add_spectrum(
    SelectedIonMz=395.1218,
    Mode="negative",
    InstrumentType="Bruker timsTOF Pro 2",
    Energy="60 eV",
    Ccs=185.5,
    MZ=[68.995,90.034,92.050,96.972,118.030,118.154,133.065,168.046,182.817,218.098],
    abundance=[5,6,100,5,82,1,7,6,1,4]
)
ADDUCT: [M+HCOO]-
FORMULA: C18H17F3N2O2
GROUPS: amide, alcohol, benzene ring, pyridine, pyrrolidine, trifluoromethyl
SMILES: O=C(Cc1ccncc1)N1CC(O)CC1c1ccccc1C(F)(F)F
